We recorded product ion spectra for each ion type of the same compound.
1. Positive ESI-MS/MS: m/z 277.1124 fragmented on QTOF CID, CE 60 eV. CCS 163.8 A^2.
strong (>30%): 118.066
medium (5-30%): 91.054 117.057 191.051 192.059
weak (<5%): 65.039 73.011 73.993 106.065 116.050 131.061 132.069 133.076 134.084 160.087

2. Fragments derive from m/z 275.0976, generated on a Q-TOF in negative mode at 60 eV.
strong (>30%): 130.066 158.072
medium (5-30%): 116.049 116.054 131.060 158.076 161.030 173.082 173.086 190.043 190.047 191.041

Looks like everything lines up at 276.1051 from 277.1124 as [M+H]+; 276.1049 from 275.0976 as [M-H]- neutral.
Which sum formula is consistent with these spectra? C13H16N4OS. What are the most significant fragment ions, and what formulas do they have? from the [M+H]+ precursor, 192.059 C9H10N3S+, 91.054 C7H7+. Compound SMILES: c1(-c2nnc(SC(CC)C(N)=O)[nH]2)ccc(C)cc1.
